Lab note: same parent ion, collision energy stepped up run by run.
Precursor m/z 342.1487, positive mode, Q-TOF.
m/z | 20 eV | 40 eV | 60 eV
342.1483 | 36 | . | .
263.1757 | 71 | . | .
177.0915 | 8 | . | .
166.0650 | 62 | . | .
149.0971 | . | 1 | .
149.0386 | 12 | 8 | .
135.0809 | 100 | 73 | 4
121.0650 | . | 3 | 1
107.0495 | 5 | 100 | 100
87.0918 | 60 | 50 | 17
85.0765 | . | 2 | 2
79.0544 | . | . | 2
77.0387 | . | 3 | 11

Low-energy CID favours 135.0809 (C9H11O+), whereas high-energy CID favours 107.0495 (C7H7O+).
adduct: [M+H]+
fragments: 263.1757 C15H23N2O2+, 166.0650 C12H8N+, 135.0809 C9H11O+, 107.0495 C7H7O+, 87.0918 C4H11N2+, 77.0387 C6H5+
formula: C15H23N3O4S
smiles: S(N)(=O)(=O)N1CCN(C(=O)CCc2ccc(OCC)cc2)CC1
